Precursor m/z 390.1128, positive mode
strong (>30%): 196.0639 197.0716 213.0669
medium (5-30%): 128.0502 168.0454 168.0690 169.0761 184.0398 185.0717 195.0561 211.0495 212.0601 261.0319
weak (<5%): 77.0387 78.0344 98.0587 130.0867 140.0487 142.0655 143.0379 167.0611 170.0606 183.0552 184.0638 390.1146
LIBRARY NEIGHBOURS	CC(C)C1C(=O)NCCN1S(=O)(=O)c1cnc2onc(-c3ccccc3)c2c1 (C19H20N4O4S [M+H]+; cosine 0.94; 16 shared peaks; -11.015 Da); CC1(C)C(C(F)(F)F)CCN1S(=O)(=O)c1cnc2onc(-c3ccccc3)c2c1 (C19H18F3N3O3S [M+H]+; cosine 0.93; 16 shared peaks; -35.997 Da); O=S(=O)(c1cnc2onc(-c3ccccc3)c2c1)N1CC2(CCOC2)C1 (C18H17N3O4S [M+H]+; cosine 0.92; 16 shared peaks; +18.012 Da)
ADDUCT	[M+H]+
CANDIDATE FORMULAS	C18H19N3O5S (+2.5 ppm), C16H21FNO7P (+4.0 ppm), C11H22ClFN5O5P (+6.2 ppm), C9H18F3N9OS2 (+7.0 ppm), C10H18F3N7O4S (-9.7 ppm); 144 CHNOPSFCl formulas within 10 ppm
FORMULA	C18H19N3O5S
DIAGNOSTIC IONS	77.0387 = phenyl
SMILES	c1(-c2ccccc2)noc2ncc(S(=O)(=O)N(C)C3COCC3OC)cc12
INSTRUMENT	Bruker timsTOF Pro 2
COLLISION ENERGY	40 eV
CCS	187.1
